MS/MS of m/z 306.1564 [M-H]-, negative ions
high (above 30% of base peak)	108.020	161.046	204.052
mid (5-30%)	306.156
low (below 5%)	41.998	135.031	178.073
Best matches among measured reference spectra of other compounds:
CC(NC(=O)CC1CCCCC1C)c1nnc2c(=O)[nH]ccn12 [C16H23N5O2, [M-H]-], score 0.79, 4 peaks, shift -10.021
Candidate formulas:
C14H29NO2S2 (-1.0 ppm), C13H25NO7 (+1.9 ppm), C14H21N5O3 (-2.5 ppm), C14H24ClF2N3 (+3.2 ppm); 7 CHNOPSFCl formulas within 5 ppm
Elemental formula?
C14H21N5O3
Marker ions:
41.998 = cyanate
Q: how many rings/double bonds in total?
7
Suggested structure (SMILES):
CC(C)CC(C)OC(=O)NC(C)c1nnc2c(=O)[nH]ccn12
MS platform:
Orbitrap ID-X
Which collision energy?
merged NCE 20/30/60
